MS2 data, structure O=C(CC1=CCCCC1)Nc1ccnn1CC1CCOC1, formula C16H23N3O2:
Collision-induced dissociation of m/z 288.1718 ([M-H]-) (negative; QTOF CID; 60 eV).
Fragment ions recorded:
81.0328 | 46.5; 82.0408 | 100.0; 93.0341 | 11.0; 94.0294 | 3.2; 94.0435 | 7.6; 108.0203 | 20.6; 121.0646 | 6.2
CCS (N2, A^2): 173.4
